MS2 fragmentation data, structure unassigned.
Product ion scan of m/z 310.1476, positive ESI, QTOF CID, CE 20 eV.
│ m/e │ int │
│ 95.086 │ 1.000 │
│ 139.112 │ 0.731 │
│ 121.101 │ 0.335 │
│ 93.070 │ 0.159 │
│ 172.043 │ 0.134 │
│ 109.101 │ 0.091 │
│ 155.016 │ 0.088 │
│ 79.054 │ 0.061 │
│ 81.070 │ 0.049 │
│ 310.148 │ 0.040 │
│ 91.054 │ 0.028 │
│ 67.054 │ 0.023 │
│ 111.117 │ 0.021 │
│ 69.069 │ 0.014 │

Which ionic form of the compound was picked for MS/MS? [M+H]+. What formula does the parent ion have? C16H24NO3S+. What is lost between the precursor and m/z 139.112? C7H9NO2S. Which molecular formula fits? C16H23NO3S. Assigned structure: O1CCC2(CCCC2NS(=O)(=O)c2cccc(C)c2)CC1.
